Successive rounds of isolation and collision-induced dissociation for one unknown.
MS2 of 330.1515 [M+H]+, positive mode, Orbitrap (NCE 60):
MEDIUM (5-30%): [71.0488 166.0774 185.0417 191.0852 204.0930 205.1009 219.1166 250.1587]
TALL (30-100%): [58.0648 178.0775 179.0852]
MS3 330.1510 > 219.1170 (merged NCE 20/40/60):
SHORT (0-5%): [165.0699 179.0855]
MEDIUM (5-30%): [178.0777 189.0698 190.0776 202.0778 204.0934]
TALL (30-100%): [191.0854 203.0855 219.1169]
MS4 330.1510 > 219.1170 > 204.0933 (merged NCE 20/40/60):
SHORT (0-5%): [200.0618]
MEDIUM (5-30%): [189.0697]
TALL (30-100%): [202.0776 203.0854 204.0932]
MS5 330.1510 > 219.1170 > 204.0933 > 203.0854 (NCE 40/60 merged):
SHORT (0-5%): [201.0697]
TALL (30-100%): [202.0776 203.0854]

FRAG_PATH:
C19H24NO2S+ -(C2H9NO2S)-> C17H15+ -(CH3)-> C16H12+ -(H)-> C16H11+
Question: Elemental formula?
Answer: C19H23NO2S
Question: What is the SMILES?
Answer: c12ccccc1-c1ccccc1CS(=O)(=O)C2CCCN(C)C
